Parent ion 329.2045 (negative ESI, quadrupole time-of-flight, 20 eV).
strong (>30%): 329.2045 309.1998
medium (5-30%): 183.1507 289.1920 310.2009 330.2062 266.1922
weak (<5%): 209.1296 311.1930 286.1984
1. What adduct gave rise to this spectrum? [M-H]-
2. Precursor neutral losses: FH (hydrogen fluoride) to 309.1998
3. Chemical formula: C17H28F2N2O2
4. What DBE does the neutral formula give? 4
5. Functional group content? amide
6. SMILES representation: NC(=O)CN(CCC1CCCCC1)C(=O)C1CCCC(F)(F)C1
